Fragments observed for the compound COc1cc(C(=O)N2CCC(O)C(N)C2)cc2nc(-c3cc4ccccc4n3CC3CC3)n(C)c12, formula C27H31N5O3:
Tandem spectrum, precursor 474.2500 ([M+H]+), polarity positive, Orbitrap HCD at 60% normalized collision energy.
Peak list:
169.089/100 [C12H11N+]; 162.079/43 [C9H10N2O+]; 304.108/39 [C18H14N3O2+]; 358.155/30 [C22H20N3O2+]; 188.094/17; 246.103/16 [C16H12N3+]; 276.113/16 [C17H14N3O+]; 168.081/16 [C12H10N+]; 301.121/15; 55.054/13 [C4H7+]; 289.122/11; 294.124/10; 275.106/8; 315.137/6; 329.152/5; 300.113/5 [C19H14N3O+]
